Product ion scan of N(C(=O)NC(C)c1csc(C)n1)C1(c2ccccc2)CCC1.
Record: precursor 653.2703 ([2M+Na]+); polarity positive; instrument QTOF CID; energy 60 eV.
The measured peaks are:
<mz>142.0633 165.0454 170.0940 191.0254 338.1301</mz>
<int>0.04 0.18 0.04 0.15 1.00</int>
<ann>"C8H9NNa+" "C6H10N2NaS+" "C10H13NNa+" "C7H8N2NaOS+" "C17H21N3NaOS+"</ann>
Collision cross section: 251.7
